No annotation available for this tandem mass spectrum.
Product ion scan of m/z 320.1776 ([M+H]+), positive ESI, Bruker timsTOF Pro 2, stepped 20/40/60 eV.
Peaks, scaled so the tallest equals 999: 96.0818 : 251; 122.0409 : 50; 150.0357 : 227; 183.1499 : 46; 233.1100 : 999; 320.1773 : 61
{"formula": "C17H22FN3O2", "smiles": "c12ccc(F)cc1nc(CN1CCCCC1CC(=O)NCC)o2"}
